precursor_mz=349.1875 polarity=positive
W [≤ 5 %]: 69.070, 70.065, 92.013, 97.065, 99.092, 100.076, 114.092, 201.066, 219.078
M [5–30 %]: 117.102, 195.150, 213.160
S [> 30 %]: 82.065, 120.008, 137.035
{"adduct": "[M+H]+", "candidate_formulas": "C10H24N10O2S (-0.6 ppm), C17H24N4O4 (+1.3 ppm), C13H28F3N2O3P (+3.6 ppm); 38 CHNOPSFCl formulas within 10 ppm", "formula": "C17H24N4O4", "fragments": "213.160 C11H21N2O2+; 195.150 C11H19N2O+; 137.035 C6H5N2O2+; 120.008 C6H2NO2+; 117.102 C5H13N2O+; 100.076 C5H10NO+; 82.065 C5H8N+; 70.065 C4H8N+", "smiles": "NC(=O)c1cc(C(=O)N2CCC(NC(=O)C3CCCC3)C(O)C2)c[nH]1", "instrument": "Bruker timsTOF Pro 2", "collision_energy": "40 eV", "ccs": "189.8"}
